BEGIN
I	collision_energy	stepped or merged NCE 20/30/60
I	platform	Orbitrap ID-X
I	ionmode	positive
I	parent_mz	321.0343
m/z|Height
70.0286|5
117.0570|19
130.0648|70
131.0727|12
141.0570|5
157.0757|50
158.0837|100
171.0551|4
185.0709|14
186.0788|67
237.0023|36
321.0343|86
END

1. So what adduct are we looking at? [M+H]+
2. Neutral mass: 320.0273
3. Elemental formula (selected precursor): C13H14BrN4O+
4. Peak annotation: 130.0648 C9H8N+, 117.0570 C8H7N+, 70.0286 C3H4NO+
5. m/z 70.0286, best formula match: C3H4NO+
6. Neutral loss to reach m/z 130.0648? C4H6BrN3O
7. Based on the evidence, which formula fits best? C13H13BrN4O
8. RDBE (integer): 9
9. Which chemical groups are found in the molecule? amide, benzene ring, aryl bromide
10. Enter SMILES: CCn1nncc1C(=O)N1CCc2cc(Br)ccc21
